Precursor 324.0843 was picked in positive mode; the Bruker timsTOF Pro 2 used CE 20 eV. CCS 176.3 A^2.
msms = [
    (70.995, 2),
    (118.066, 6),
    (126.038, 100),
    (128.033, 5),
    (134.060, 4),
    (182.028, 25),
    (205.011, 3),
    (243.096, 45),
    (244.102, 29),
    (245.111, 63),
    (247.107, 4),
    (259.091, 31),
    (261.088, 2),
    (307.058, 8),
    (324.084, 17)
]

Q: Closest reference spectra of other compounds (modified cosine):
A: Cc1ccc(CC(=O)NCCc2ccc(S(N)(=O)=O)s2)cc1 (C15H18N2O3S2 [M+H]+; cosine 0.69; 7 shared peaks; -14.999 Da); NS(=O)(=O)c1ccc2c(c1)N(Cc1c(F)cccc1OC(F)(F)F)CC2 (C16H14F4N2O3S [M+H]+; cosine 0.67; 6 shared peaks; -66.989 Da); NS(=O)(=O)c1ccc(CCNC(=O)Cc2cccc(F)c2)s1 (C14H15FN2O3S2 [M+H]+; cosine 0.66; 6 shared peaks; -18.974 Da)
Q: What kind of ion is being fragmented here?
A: [M+H]+
Q: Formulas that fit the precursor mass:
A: C14H17N3O2S2 (+2.5 ppm), C13H13N3O7 (+5.2 ppm), C19H17NS2 (-10.0 ppm); 72 CHNOPSFCl formulas within 10 ppm
Q: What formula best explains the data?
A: C14H17N3O2S2
Q: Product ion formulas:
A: 245.111 C14H17N2S+; 244.102 C14H16N2S+; 243.096 C14H15N2S+; 182.028 C8H8NO2S+; 126.038 C6H8NS+
Q: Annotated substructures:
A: aniline nitrogen; sulfonamide; benzene ring; thiazole
Q: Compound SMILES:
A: C1Cc2cc(S(N)(=O)=O)ccc2N1Cc1csc(CC)n1
